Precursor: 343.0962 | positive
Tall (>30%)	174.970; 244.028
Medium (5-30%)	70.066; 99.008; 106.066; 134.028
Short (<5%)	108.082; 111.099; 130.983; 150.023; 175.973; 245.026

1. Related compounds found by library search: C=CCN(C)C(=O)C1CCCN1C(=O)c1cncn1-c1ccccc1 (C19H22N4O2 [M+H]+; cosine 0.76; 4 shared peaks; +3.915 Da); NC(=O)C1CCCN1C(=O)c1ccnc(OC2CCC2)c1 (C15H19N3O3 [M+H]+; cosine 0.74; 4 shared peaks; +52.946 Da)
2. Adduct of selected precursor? [M+H]+
3. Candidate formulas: C14H18N2O6S (+1.1 ppm), C8H16F5N4O3P (+2.6 ppm), C11H16F6O5 (-3.7 ppm), C19H15FO5 (-4.2 ppm); 102 CHNOPSFCl formulas within 10 ppm
4. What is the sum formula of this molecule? C14H18N2O6S
5. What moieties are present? carboxylic acid, amide, sulfonamide, pyrrolidine, furan
6. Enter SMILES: O=C(O)c1ccc(S(=O)(=O)N2CCCC2C(=O)N2CCCC2)o1
7. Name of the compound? 5-{[2-(pyrrolidine-1-carbonyl)pyrrolidin-1-yl]sulfonyl}furan-2-carboxylic acid
8. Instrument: Bruker timsTOF Pro 2
9. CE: 40 eV
10. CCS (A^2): 170.4
